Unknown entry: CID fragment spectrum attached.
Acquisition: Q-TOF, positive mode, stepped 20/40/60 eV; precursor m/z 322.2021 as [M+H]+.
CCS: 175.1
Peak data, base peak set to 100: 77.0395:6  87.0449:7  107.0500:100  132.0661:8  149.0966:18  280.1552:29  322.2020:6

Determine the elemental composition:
C18H27NO4
Present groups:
amide, benzene ring
What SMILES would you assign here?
CC(CCc1ccc(OC(C)C)cc1)NC(=O)C1COCCO1
